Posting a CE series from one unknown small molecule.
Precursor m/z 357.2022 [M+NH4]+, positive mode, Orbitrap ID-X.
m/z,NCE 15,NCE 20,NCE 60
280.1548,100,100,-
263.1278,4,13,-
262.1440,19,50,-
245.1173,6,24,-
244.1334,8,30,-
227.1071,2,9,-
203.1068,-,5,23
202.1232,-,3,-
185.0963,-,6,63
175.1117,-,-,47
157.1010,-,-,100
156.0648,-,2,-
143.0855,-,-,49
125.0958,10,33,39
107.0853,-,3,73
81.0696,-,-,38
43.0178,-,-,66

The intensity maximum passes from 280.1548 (C15H22NO4+) at low energy to 157.1010 (C12H13+) at high energy.
Fragments: 280.1548 C15H22NO4+; 263.1278 C15H19O4+; 262.1440 C15H20NO3+; 245.1173 C15H17O3+; 244.1334 C15H18NO2+; 203.1068 C13H15O2+; 185.0963 C13H13O+; 175.1117 C12H15O+
Formula: C17H25NO6
Np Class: Alkaloids > Lysine alkaloids > Piperidine alkaloids
Smiles: CC(=O)OC1(C)CC(C)C(=O)C(C(O)CC2CC(=O)NC(=O)C2)C1
Name: Acetoxycycloheximide
